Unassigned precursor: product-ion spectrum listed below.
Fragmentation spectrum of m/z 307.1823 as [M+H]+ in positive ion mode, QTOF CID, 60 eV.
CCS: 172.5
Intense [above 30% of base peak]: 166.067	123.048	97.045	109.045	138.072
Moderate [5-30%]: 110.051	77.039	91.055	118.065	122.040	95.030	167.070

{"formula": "C17H23FN2O2", "smiles": "CN(C)c1ccc(C(=O)NC2C3CCC(C3)C2CO)c(F)c1"}
